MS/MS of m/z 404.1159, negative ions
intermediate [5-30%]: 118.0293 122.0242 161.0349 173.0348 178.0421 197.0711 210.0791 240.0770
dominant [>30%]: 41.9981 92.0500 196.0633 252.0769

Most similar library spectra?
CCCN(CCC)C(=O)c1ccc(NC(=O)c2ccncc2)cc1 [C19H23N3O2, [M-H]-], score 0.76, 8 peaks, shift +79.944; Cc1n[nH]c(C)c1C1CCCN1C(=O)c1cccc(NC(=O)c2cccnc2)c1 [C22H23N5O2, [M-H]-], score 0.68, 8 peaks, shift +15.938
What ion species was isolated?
[M-H]-
Elemental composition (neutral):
C23H20ClN3O2
Give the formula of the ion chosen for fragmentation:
C23H19ClN3O2-
Which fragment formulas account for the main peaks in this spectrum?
252.0769 C14H10N3O2-; 92.0500 C6H6N-; 41.9981 CNO-
Enter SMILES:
N(CC1(c2ccc(Cl)cc2)CC1)C(=O)c1ccc(NC(=O)c2ccncc2)cc1
Instrument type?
Orbitrap ID-X
Energy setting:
60% (normalized)
